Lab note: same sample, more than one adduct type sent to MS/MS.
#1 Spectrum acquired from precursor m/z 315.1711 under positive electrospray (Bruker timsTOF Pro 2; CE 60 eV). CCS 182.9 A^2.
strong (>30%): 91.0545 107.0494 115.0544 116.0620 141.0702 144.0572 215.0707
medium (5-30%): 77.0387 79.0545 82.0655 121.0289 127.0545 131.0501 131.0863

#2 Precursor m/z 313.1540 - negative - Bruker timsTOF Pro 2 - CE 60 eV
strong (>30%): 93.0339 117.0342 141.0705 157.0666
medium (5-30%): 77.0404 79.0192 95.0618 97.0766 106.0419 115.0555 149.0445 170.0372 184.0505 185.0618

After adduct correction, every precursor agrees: 314.1638 from 315.1711 as [M+H]+, 314.1613 from 313.1540 as [M-H]-.
FORMULA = C18H22N2O3
FRAGMENTS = from the [M+H]+ precursor, 215.0707 C13H11O3+; 144.0572 C10H8O+; 141.0702 C11H9+; 107.0494 C7H7O+; 91.0545 C7H7+
SMILES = Cc1oc(C(=O)N2CCCC(N)C2)cc1COc1ccccc1
